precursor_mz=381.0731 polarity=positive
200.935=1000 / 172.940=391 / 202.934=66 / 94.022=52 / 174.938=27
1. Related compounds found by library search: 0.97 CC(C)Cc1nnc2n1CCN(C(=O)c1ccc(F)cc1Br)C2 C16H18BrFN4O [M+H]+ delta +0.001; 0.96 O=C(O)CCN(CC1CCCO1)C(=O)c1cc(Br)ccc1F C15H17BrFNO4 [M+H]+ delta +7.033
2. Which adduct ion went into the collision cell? [M+H]+
3. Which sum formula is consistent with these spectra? C16H18BrFN4O
4. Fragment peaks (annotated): 200.935 C7H3BrFO+; 172.940 C6H3BrF+; 94.022 C6H3F+
5. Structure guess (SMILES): CC(C)Cc1nnc2n1CCN(C(=O)c1ccc(Br)cc1F)C2
6. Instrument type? Bruker timsTOF Pro 2
7. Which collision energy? 60 eV
8. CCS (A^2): 184.1
